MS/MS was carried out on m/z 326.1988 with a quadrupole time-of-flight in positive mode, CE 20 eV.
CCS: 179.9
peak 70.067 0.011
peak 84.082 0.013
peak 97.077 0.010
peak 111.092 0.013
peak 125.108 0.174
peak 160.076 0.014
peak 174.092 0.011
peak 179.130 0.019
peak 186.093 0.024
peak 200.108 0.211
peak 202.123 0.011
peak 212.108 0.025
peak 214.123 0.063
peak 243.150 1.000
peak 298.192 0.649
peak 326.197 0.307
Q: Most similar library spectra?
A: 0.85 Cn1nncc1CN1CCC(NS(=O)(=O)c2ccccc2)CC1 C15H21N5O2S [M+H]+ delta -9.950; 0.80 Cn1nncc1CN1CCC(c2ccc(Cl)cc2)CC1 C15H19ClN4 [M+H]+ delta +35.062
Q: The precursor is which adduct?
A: [M+H]+
Q: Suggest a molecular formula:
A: C18H23N5O
Q: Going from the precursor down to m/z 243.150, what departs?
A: C3H5N3
Q: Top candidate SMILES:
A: COc1ccc2[nH]cc(C3CCN(Cc4cnnn4C)CC3)c2c1
Q: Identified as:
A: 5-methoxy-3-{1-[(1-methyl-1H-1,2,3-triazol-5-yl)methyl]piperidin-4-yl}-1H-indole
